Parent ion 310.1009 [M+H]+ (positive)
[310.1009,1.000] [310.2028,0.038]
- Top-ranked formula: C17H15N3OS
- Parent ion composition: C17H16N3OS+
- Instrument: Orbitrap ID-X
- Collision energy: NCE 20%
